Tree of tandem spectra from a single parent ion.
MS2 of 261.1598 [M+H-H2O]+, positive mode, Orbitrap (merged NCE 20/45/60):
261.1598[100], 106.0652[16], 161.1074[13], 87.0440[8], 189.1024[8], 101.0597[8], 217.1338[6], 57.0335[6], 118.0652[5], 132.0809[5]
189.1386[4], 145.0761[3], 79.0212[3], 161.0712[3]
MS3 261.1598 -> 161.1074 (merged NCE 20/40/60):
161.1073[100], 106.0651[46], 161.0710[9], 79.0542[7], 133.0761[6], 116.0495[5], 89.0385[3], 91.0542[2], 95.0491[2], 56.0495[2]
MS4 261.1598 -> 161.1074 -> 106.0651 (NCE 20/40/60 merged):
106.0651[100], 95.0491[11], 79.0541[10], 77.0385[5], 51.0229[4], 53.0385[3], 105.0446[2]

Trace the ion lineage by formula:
C15H21N2O2+ -(C5H8O2)-> C10H13N2+ -(C3H5N)-> C7H8N+
Which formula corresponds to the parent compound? C15H22N2O3
What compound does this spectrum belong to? rac-(2R,3R)-N-{2-[(ethylamino)methyl]phenyl}-3-methyl-1,4-dioxane-2-carboxamide
What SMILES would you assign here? CCNCc1ccccc1NC(=O)C1OCCOC1C
